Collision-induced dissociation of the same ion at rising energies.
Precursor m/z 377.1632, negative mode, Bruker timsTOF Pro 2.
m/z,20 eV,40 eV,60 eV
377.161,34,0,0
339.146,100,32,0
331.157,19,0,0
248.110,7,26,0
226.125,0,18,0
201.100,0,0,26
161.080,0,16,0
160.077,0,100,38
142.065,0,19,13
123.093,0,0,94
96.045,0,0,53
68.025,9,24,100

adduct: [M+HCOO]-
fragments: 331.157 C17H20FN4O2-; 248.110 C14H15FNO2-; 160.077 C10H10NO-; 142.065 C10H8N-; 96.045 C5H6NO-; 68.025 C2H2N3-
formula: C17H21FN4O2
smiles: O=C(CCc1ccc(F)cc1)N1CCCC(O)(Cn2ccnn2)C1
